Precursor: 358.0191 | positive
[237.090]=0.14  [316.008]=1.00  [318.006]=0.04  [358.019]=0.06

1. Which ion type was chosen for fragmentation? [M+H]+
2. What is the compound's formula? C16H12BrN3O2
3. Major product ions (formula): 316.008 C14H11BrN3O+
4. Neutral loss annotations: C2H2O (ketene) to 316.008
5. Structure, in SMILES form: CC(=O)Nc1cc(Br)ccc1-c1nc2ccccc2nc1O
6. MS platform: Bruker timsTOF Pro 2
7. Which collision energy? 20 eV
8. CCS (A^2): 171.0
